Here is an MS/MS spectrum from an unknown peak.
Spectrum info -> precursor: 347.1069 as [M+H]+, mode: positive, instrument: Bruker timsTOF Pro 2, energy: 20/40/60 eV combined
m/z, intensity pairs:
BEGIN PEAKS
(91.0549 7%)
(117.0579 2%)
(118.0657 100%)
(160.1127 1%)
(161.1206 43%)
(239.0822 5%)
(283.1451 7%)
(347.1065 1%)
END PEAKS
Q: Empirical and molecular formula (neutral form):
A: C17H18N2O4S
Q: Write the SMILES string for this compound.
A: CC(C)C1CN(S(=O)(=O)c2cc(C(=O)O)ccn2)c2ccccc21
